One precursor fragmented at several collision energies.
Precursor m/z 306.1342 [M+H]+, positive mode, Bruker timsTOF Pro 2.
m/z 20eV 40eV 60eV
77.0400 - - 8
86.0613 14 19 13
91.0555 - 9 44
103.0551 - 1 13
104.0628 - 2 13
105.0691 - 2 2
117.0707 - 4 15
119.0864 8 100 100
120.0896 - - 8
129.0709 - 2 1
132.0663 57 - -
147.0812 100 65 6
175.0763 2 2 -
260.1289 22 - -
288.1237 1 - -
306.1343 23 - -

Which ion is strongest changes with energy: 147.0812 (C10H11O+) at the low end, 119.0864 (C9H11+) at the high end.
Which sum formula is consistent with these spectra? C16H19NO5. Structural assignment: Cc1cc2c(cc1C)OC(C(=O)N1CCOCC1C(=O)O)C2.
